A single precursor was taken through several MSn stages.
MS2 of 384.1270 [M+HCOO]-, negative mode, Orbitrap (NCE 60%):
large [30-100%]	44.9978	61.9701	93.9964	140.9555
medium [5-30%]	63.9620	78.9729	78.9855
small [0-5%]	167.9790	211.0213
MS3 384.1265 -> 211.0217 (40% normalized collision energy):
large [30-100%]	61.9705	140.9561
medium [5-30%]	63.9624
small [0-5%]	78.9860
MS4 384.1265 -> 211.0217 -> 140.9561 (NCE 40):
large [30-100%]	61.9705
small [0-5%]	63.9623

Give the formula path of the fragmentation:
C13H26N3O6S2- -(C8H15NO3)-> C5H11N2O3S2- -(C4H8N)-> CH3NO3S2-
Formula	C12H25N3O4S2
Smiles	CCC(C)(C)CNC(=O)N1CCS(=O)(=NS(C)(=O)=O)CC1
